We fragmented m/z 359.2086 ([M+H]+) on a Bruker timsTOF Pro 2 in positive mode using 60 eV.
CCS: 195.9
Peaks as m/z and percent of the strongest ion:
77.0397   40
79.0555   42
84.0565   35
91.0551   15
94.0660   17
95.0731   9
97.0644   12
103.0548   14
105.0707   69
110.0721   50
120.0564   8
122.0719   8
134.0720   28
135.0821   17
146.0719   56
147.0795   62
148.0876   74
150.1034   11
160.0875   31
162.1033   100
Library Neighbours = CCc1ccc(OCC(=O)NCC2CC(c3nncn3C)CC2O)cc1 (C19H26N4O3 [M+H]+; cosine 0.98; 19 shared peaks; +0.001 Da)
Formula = C19H26N4O3
Fragments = 162.1033 C9H12N3+; 148.0876 C8H10N3+; 105.0707 C8H9+
Diagnostic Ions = 77.0397 = phenyl
Smiles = c1c(C)cc(C)cc1OCC(=O)NCC1CC(c2nncn2C)CC1O
